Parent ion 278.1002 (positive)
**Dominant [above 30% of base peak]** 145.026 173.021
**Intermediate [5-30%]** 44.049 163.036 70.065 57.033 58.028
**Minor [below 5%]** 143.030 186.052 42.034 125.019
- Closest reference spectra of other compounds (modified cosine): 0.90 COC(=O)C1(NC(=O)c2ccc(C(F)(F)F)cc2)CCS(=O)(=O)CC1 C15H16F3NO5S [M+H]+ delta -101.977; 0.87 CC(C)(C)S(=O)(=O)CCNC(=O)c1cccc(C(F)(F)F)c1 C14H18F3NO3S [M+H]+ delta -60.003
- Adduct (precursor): [M+H]+
- Molecular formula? C12H14F3NO3
- Determine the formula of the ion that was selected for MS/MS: C12H15F3NO3+
- Top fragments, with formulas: 173.021 C8H4F3O+, 145.026 C7H4F3+, 70.065 C4H8N+, 58.028 C2H4NO+, 57.033 C3H5O+, 44.049 C2H6N+
- Hydrogen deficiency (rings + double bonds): 5
- Substructure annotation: amide; alcohol; benzene ring; aryl fluoride
- In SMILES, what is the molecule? CN(CC(O)CO)C(=O)c1ccc(C(F)F)c(F)c1
- Instrument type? Orbitrap ID-X
- Collision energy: NCE 60%
